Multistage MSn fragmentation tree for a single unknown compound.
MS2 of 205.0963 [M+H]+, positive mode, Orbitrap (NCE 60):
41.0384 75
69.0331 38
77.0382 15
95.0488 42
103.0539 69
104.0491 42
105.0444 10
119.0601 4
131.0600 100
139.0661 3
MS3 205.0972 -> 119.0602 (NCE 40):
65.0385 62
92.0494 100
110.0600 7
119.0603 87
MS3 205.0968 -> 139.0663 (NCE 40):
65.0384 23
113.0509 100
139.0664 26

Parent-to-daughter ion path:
C11H13N2O2+ -(C4H6O2)-> C7H7N2+
{"formula": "C11H12N2O2", "smiles": "CC(Cn1ncc2ccccc21)C(=O)O"}
